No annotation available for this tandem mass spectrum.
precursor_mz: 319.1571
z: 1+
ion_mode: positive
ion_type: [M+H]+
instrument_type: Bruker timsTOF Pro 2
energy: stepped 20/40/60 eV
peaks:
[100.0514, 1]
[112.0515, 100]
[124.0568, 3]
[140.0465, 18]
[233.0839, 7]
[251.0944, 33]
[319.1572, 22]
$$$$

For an [M+H]+ ion, the uncharged species has mass 319.1571 - 1.0073 = 318.1498 Da.
Elemental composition C16H19FN4O2 (+1.9 ppm, RDBE 9), picked from 37 formulas within 10 ppm.
Fragment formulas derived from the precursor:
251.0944 C11H12FN4O2+, loss of C5H8
233.0839 C11H10FN4O+, loss of C5H10O
140.0465 C5H6N3O2+, loss of C11H14FN
124.0568 C7H7FN+, loss of C9H13N3O2
Answer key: N-cyclopentyl-N-(4-fluorophenyl)-2-(4-methyl-5-oxo-4,5-dihydro-1H-1,2,4-triazol-1-yl)acetamide (C16H19FN4O2); SMILES Cn1cnn(CC(=O)N(c2ccc(F)cc2)C2CCCC2)c1=O
